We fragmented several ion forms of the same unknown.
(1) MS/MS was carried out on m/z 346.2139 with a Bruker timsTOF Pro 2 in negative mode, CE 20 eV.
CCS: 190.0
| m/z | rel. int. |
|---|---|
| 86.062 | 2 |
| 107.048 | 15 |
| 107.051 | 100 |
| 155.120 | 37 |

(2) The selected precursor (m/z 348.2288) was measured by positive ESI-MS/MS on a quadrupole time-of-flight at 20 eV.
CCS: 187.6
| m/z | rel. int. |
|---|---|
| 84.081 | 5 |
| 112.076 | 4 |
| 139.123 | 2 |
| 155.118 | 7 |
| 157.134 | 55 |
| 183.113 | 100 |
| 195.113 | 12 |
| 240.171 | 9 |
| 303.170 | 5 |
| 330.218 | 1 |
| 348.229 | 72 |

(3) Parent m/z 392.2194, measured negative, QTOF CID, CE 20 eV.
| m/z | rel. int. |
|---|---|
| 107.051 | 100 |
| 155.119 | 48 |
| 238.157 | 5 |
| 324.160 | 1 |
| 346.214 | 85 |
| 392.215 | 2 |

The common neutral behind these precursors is 347.2212 from 346.2139 as [M-H]-; 347.2215 from 348.2288 as [M+H]+; 347.2212 from 392.2194 as [M+HCOO]-.
Formula	C19H29N3O3
Fragments	from the [M+H]+ precursor, 240.171 C12H22N3O2+, 195.113 C10H15N2O2+, 183.113 C9H15N2O2+, 157.134 C8H17N2O+, 155.118 C8H15N2O+
Smiles	CCNC(=O)C1CCCN(C(=O)NC(C)COc2cccc(C)c2)C1
Name	N3-ethyl-N1-[1-(3-methylphenoxy)propan-2-yl]piperidine-1,3-dicarboxamide
